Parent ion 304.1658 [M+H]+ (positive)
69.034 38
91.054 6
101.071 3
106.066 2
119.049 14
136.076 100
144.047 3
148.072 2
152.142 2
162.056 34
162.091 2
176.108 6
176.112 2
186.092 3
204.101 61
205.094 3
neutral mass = 303.1583
formula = C16H21N3O3
fragments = 204.101 C12H14NO2+; 176.108 C11H14NO+; 162.056 C9H8NO2+; 144.047 C9H6NO+; 136.076 C8H10NO+; 119.049 C8H7O+; 91.054 C7H7+; 69.034 C4H5O+
diagnostic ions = 91.054 = benzyl/tropylium
smiles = CCC1Oc2cc(C(C)NC(=O)NC3CC3)ccc2NC1=O
name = 3-cyclopropyl-1-[1-(2-ethyl-3-oxo-3,4-dihydro-2H-1,4-benzoxazin-7-yl)ethyl]urea
instrument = Bruker timsTOF Pro 2
collision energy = 40 eV
ccs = 176.9
